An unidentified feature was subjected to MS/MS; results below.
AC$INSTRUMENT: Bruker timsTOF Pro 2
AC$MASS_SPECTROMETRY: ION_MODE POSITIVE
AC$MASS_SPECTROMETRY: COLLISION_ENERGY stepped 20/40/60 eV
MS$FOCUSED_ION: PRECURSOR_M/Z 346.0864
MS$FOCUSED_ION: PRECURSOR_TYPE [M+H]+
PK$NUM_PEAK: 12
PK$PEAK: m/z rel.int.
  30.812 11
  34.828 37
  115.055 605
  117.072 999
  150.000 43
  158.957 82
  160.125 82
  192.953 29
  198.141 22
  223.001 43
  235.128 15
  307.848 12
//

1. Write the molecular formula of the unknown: C16H15N3O4S
2. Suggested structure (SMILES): O=S(=O)(NCc1noc(-c2ccco2)n1)C1CC1c1ccccc1
